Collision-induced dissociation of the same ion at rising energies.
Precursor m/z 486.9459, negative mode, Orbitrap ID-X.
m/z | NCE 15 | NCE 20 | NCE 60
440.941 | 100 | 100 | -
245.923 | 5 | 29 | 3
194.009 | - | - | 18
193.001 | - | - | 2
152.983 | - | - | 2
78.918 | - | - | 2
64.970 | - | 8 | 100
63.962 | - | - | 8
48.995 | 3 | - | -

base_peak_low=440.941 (C16H14BrN2O2S3-); base_peak_high=64.970 (HO2S-)
- Adduct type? [M+HCOO]-
- Formula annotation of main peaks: 440.941 C16H14BrN2O2S3-, 245.923 C7H5BrNO2S-, 194.009 C9H8NS2-, 64.970 HO2S-
- Based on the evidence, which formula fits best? C16H15BrN2O2S3
- Annotated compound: N-[(4-bromophenyl)methyl]-2-methyl-5-(2-methyl-1,3-thiazol-4-yl)thiophene-3-sulfonamide
- SMILES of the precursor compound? Cc1nc(-c2cc(S(=O)(=O)NCc3ccc(Br)cc3)c(C)s2)cs1
